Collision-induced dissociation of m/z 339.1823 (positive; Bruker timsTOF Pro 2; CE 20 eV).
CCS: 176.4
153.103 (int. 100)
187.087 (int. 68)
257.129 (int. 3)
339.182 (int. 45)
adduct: [M+H]+
neutral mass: 338.1743
formula: C19H22N4O2
groups: aniline nitrogen, benzene ring, pyrazole
smiles: Cn1nccc1C1OCCC1CNc1ccc2oc(C3CC3)nc2c1
name: 2-cyclopropyl-N-{[(2R,3S)-2-(1-methyl-1H-pyrazol-5-yl)oxolan-3-yl]methyl}-1,3-benzoxazol-5-amine
